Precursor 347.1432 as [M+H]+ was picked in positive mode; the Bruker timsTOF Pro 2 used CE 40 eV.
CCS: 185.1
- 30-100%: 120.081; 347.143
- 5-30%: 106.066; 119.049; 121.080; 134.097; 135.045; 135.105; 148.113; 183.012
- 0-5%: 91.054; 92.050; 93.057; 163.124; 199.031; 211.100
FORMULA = C18H22N2O3S
SMILES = CC(C)C(CNS(=O)(=O)c1ccc2c(c1)CCO2)c1cccnc1
